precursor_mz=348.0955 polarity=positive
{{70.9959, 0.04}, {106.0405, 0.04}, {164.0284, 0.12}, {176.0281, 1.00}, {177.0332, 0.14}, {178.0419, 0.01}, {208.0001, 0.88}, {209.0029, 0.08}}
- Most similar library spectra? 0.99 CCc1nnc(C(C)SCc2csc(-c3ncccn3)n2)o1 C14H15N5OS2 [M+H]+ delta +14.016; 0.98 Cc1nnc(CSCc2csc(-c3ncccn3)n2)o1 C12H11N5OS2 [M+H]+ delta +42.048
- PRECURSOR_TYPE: [M+H]+
- Which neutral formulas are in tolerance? C8H14F4N7O2P (-0.1 ppm), C16H23Cl2NOS (+1.4 ppm), C15H17N5OS2 (+2.2 ppm), C9H20Cl2FN7S (+5.8 ppm), C23H10FN3 (+6.8 ppm); 87 CHNOPSFCl formulas within 10 ppm
- Give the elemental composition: C15H17N5OS2
- What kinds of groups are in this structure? thioether, thiazole, pyrimidine
- Structure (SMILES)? CC(C)(C)c1nnc(CSCc2csc(-c3ncccn3)n2)o1
- Compound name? 2-[4-({[(5-tert-butyl-1,3,4-oxadiazol-2-yl)methyl]sulfanyl}methyl)-1,3-thiazol-2-yl]pyrimidine
- MS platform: Bruker timsTOF Pro 2
- Collision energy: 40 eV
- Collision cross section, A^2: 179.6
